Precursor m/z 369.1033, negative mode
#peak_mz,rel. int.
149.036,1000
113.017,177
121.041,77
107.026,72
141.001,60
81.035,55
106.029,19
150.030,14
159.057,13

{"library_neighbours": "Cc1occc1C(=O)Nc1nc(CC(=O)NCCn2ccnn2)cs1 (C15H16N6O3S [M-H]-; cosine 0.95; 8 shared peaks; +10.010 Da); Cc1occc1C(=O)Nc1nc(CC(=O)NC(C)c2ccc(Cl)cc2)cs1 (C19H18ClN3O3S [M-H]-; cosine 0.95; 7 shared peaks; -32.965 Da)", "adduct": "[M-H]-", "neutral_mass": "370.1100", "formula": "C18H18N4O3S", "smiles": "Cc1occc1C(=O)Nc1nc(CC(=O)NCCc2cccnc2)cs1", "instrument": "Bruker timsTOF Pro 2", "collision_energy": "60 eV", "ccs": "184.3"}
